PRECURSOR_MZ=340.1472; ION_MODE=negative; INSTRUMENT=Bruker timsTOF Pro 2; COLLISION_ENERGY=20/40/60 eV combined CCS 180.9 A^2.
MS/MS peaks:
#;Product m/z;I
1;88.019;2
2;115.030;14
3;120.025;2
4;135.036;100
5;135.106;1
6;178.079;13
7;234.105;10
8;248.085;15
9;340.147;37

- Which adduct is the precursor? [M-H]-
- Monoisotopic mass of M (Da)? 341.1540
- Precursor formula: C19H19FN3O2-
- Deduce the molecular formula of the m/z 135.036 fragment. C7H4FN2-
- Neutral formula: C19H20FN3O2
- Report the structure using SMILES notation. Fc1cccc(NCCNC(=O)C(C)OCc2ccccc2)c1C#N
